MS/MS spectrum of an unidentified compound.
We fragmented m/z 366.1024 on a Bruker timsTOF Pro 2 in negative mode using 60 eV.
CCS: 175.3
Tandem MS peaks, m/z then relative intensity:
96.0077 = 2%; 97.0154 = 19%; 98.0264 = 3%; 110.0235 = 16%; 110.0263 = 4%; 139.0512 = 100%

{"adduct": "[M-H]-", "formula": "C17H19ClFN3O3", "smiles": "CC(C)(CNC(=O)N1CC2C(=O)NC(=O)C2C1)c1c(F)cccc1Cl"}
